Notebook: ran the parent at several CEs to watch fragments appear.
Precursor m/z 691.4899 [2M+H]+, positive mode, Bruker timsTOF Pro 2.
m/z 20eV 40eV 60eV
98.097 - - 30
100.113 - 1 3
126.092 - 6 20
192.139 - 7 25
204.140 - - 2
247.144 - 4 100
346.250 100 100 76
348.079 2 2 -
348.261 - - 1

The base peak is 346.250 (C20H32N3O2+) when the collision energy is low and 247.144 (C14H19N2O2+) when it is high.
FRAGMENTS	346.250 C20H32N3O2+; 247.144 C14H19N2O2+; 192.139 C12H18NO+; 126.092 C7H12NO+; 98.097 C6H12N+
FORMULA	C20H31N3O2
SMILES	C1CCCC(C)N1C(=O)NCc1ccc(OC2CCN(C)CC2)cc1
